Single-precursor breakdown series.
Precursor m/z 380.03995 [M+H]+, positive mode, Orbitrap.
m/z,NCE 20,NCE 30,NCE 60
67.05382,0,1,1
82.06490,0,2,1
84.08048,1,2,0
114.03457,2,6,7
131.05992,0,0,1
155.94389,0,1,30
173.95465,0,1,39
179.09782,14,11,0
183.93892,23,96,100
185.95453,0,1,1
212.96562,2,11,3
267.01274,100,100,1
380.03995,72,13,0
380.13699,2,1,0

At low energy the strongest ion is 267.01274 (C11H12BrN2O+), but at high energy 183.93892 (C6H3BrNO+) outgrows it.
Fragments: 267.01274 C11H12BrN2O+; 212.96562 C7H6BrN2O+; 183.93892 C6H3BrNO+; 179.09782 C10H12FN2+; 155.94389 C5H3BrN+
Formula: C16H15BrFN3O2
Smiles: O=C(c1cncc(Br)c1)N1CCC(COc2ccc(F)cn2)C1
